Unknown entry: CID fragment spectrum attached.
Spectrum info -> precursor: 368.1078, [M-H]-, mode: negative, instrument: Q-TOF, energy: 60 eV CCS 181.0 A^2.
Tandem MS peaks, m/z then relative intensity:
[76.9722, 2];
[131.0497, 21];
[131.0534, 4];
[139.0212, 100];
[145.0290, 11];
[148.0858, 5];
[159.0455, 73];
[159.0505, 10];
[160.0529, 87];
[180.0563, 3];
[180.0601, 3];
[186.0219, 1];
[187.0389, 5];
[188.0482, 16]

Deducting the [M-H]- adduct from the precursor gives 368.1078 + 1.0073 = 369.1151 Da.
10 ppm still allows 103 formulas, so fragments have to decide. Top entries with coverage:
C11H21ClFN7O2S +0.2 ppm, 100%
C10H21FN7O3PS +0.7 ppm, 100%
C19H19N3O3S +1.0 ppm, 100%
C16H20FN3O4S -2.1 ppm, 100%
Equally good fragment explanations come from C19H19N3O3S and C16H20FN3O4S. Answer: C19H19N3O3S, with +1.0 ppm error and RDBE 12.
Assigned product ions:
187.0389 C11H7O3-, loss of C8H11N3S
180.0601 C8H10N3S-, loss of C11H8O3
159.0455 C10H7O2-, loss of C9H11N3OS
145.0290 C9H5O2-, loss of C10H13N3OS
131.0497 C9H7O-, loss of C10H11N3O2S
With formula C19H19N3O3S, the structure that explains the spectrum is C1CC1c1nnc(SCc2cc(=O)oc3c(C)c(O)ccc23)n1C1CC1.
